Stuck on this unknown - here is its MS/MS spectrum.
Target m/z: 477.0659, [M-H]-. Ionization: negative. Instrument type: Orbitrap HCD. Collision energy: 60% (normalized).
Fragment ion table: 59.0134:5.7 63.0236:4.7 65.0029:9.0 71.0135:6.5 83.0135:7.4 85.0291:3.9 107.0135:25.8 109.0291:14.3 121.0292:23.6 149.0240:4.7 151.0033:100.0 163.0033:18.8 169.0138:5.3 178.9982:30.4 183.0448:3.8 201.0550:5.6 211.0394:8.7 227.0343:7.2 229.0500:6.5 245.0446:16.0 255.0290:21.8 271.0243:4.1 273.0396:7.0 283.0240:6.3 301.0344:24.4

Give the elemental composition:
C21H18O13
SMILES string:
O=C(O)C1OC(Oc2c(-c3ccc(O)c(O)c3)oc3cc(O)cc(O)c3c2=O)C(O)C(O)C1O
Name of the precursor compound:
quercetin 3-O-glucuronide
Reported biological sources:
Vitis vinifera, Betula pendula, Reynoutria japonica, Hypericum perforatum and 68 more
